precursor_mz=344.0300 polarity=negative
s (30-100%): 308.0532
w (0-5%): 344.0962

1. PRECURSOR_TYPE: [M+Cl]-
2. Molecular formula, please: C13H15N3O2S2
3. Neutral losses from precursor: ClH (hydrogen chloride) to 308.0532
4. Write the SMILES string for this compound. O=S(=O)(NC1CCN(c2nccs2)C1)c1ccccc1
5. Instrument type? Orbitrap ID-X
6. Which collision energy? 20% (normalized)
